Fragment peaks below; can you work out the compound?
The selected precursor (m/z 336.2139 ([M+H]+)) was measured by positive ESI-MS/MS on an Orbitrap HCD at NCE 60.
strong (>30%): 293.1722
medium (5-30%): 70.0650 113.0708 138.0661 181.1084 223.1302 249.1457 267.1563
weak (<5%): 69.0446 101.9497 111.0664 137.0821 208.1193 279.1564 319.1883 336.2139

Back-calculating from [M+H]+, 336.2139 - 1.0073 yields a neutral mass of 335.2066 Da.
Neutral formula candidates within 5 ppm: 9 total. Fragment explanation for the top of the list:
C15H33N3OS2 +0.4 ppm, 87%
C15H25N7O2 -1.0 ppm, 99%
C17H28F3NO2 -1.8 ppm, 76%
C14H29N3O6 +2.9 ppm, 11%
C12H26FN7O3 -4.5 ppm, 14%
For C15H25N7O2, m/z 137.0821 corresponds to C6H9N4+; C15H33N3OS2 offers no such fragment.
C15H25N7O2 is favoured by the fragmentation data (-1.0 ppm; RDBE 7).
Breaking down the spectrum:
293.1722 C13H21N6O2+, loss of C2H5N
267.1563 C11H19N6O2+, loss of C4H7N
249.1457 C11H17N6O+, loss of morpholine (C4H9NO)
223.1302 C9H15N6O+, loss of C6H11NO
208.1193 C9H14N5O+, loss of C6H12N2O
137.0821 C6H9N4+, loss of C9H17N3O2
70.0650 C4H8N+, loss of C11H18N6O2
Observed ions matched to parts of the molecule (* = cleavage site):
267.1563 *N(*)c1nc(N2CCOCC2)nc(N2CCOCC2)n1
70.0650 *CCNCC*
Record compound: 2,4-Di(4-morpholinyl)-6-(1-piperazinyl)-1,3,5-triazine [C15H25N7O2] C1CN(c2nc(N3CCOCC3)nc(N3CCOCC3)n2)CCN1
